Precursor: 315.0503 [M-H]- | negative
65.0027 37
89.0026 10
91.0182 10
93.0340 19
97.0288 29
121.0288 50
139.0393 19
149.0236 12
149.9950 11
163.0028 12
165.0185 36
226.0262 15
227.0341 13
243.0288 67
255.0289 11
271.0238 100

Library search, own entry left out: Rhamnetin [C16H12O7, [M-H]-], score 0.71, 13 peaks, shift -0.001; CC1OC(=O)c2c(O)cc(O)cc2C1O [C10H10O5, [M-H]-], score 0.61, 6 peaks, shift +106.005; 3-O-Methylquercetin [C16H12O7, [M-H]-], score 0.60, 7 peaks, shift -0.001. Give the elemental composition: C16H12O7. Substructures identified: phenol, methoxy, benzene ring. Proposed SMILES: COc1cc(O)cc2oc(-c3ccc(O)c(O)c3)c(O)c(=O)c12. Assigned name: Azaleatin. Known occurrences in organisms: Rhododendron luteum, Rhododendron dauricum, Carya illinoinensis, Rhododendron zoelleri, among others. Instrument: Orbitrap ID-X. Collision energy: NCE 60.
